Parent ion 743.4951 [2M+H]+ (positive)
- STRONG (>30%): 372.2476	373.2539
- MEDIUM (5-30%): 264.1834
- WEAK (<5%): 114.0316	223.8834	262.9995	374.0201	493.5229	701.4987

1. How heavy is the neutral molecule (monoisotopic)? 371.2434
2. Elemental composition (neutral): C19H29N7O
3. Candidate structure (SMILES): Cc1cn(C)nc1CNC1CCN(c2nc(C(=O)N(C)C)nc(C)c2C)C1
4. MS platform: Bruker timsTOF Pro 2
5. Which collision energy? 20 eV
6. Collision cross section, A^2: 277.2
